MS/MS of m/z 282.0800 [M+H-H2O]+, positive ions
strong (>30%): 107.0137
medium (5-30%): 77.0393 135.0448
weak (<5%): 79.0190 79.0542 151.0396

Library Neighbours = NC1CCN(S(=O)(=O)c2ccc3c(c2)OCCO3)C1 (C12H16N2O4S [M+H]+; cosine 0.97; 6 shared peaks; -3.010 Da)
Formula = C13H17NO5S
Fragments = 135.0448 C8H7O2+; 107.0137 C6H3O2+; 79.0190 C5H3O+; 77.0393 C6H5+
Name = N-[1-(hydroxymethyl)cyclopropyl]-N-methyl-2,3-dihydro-1,4-benzodioxine-6-sulfonamide
Smiles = CN(C1(CO)CC1)S(=O)(=O)c1ccc2c(c1)OCCO2
Instrument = Bruker timsTOF Pro 2
Collision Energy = 60 eV
Ccs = 160.6
